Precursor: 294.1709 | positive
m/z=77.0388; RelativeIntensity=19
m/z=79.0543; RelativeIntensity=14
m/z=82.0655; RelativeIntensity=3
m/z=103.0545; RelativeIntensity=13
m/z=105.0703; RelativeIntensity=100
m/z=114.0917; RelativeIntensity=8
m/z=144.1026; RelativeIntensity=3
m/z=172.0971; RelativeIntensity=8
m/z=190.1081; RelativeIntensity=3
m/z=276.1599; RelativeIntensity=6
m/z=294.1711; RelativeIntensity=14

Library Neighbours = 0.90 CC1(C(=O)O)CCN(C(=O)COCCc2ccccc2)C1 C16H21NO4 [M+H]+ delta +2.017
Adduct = [M+H]+
Formula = C16H23NO4
Diagnostic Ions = 77.0388 = phenyl
Smiles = COC1CC(CO)N(C(=O)COCCc2ccccc2)C1
Instrument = Bruker timsTOF Pro 2
Collision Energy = stepped 20/40/60 eV
Ccs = 164.0
